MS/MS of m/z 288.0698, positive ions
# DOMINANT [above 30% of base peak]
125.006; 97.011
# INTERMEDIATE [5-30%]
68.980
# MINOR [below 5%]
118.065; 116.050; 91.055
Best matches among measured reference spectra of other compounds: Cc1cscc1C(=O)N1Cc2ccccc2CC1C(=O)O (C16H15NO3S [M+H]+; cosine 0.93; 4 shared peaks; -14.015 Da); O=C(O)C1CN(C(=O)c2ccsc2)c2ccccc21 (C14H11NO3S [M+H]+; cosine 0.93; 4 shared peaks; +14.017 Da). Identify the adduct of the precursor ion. [M+H]+. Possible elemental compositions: C15H13NO3S (+3.2 ppm), C13H10FN5S (-5.5 ppm), C11H13NO8 (-5.5 ppm); 37 CHNOPSFCl formulas within 10 ppm. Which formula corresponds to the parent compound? C15H13NO3S. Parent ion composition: C15H14NO3S+. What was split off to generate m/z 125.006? C9H9NO2. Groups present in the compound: carboxylic acid, amide, benzene ring, thiophene. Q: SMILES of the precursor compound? Cc1cscc1C(=O)N1CC(C(=O)O)c2ccccc21. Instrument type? Bruker timsTOF Pro 2. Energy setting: 60 eV. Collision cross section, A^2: 160.2.
